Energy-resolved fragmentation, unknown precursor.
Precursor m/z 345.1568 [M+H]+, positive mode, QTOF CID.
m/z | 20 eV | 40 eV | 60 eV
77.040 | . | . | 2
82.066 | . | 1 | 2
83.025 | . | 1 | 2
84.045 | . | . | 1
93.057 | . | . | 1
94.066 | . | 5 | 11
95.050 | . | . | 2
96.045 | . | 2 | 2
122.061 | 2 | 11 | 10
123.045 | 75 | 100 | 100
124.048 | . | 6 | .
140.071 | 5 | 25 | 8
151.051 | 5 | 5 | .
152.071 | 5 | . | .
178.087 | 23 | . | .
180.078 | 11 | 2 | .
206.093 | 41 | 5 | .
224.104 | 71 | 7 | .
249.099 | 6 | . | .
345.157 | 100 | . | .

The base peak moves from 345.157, C17H21N4O4+, at the lowest energy to 123.045, C7H7O2+, at the highest.
Give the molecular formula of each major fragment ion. 206.093 C10H12N3O2+, 180.078 C8H10N3O2+, 178.087 C10H12NO2+, 140.071 C7H10NO2+, 123.045 C7H7O2+, 122.061 C7H8NO+, 94.066 C6H8N+. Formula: C17H20N4O4. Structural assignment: Cc1noc(C2CC(=O)N(C3CN(C(=O)c4oc(C)cc4C)C3)C2)n1.
